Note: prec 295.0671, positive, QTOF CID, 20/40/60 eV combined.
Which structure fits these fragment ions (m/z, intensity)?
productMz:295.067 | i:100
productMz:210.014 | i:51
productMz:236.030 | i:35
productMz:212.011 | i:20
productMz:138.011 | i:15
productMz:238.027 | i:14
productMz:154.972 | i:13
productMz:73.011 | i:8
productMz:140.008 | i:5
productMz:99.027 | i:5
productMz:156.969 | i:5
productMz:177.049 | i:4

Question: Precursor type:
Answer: [M+H]+
Question: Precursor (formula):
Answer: C14H16ClN2OS+
Question: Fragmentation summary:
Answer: 236.030 C12H11ClNS+, 210.014 C10H9ClNS+
Question: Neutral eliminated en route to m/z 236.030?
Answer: C2H5NO
Question: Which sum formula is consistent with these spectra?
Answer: C14H15ClN2OS
Question: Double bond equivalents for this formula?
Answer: 8
Question: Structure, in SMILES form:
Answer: CC(=O)NC(C)c1sc(-c2ccc(Cl)cc2)nc1C
